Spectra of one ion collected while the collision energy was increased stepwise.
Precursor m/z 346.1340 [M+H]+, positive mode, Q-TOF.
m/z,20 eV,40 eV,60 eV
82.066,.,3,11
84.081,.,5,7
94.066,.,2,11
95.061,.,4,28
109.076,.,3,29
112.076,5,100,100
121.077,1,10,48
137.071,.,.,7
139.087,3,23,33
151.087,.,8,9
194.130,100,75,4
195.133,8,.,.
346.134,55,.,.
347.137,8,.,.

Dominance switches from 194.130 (C10H16N3O+) to 112.076 (C6H10NO+) across the collision energy range.
Note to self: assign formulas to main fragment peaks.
194.130 C10H16N3O+, 139.087 C7H11N2O+, 121.077 C7H9N2+, 112.076 C6H10NO+, 109.076 C6H9N2+, 95.061 C5H7N2+, 94.066 C6H8N+, 82.066 C5H8N+
Formula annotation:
C16H19N5O2S
Any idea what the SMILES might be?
Cc1cnn(CC2CN(Cc3nc(-c4cccs4)no3)CCO2)c1
